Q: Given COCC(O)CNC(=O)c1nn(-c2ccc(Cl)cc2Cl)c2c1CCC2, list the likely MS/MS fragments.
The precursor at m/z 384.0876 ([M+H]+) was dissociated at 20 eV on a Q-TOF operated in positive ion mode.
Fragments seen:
strong (>30%): 279.0092 352.0626 366.0786 384.0883
medium (5-30%): 297.0206
weak (<5%): 88.0768 308.0362
CCS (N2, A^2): 193.0
